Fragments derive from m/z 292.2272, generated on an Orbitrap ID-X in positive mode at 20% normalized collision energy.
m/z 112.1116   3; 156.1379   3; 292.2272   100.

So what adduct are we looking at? [M+H]+. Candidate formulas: C18H29NO2 (+0.3 ppm), C11H29N7S (-2.0 ppm), C13H30ClN5 (+3.3 ppm), C15H30FNO3 (-3.6 ppm). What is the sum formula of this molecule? C18H29NO2. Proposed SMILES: Cc1cc(C)c(C)c(OCC(O)CN2CCCCC2C)c1.
